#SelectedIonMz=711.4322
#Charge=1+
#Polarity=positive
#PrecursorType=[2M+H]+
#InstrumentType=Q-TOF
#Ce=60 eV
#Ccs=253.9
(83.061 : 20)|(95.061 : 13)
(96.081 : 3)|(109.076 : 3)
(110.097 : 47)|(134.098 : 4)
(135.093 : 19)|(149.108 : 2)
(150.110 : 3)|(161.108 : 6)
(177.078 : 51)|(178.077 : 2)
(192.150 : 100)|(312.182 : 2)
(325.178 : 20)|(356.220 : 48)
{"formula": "C18H25N7O", "smiles": "Cc1noc2ncnc(N(C)CC3CCCN(C)C3c3cncn3C)c12"}
